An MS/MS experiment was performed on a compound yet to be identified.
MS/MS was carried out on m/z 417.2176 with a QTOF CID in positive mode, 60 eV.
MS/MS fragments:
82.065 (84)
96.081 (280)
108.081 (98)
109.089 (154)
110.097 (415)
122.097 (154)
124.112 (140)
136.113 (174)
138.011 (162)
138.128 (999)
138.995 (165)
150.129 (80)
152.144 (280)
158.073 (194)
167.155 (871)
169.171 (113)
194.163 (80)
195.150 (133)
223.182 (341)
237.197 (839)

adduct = [M+H]+
formula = C21H29ClN6O
smiles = CCC(C(=O)N1CCCC2(CCN(C)CC2)C1)n1nnc(-c2ccc(Cl)cc2)n1
